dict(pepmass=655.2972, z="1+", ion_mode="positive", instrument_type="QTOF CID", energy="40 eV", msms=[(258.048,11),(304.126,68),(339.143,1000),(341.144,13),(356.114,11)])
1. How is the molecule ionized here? [2M+Na]+
2. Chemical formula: C16H20N4O3
3. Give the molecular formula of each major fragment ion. 339.143 C16H20N4NaO3+
